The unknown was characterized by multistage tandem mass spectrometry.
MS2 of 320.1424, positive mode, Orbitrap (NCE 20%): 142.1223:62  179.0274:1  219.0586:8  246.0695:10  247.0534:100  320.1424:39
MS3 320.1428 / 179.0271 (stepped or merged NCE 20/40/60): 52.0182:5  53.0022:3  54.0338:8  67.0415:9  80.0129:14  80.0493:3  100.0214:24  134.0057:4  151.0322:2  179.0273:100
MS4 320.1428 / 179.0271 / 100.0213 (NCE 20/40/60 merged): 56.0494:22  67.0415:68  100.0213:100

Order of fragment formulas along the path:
C16H22N3O2S+, minus C8H15NO gives C8H7N2OS+
Q: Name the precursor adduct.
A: [M+H]+
Q: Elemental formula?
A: C16H21N3O2S
Q: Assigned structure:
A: CCC(C)NC(=O)CCCn1nc(-c2cccs2)ccc1=O
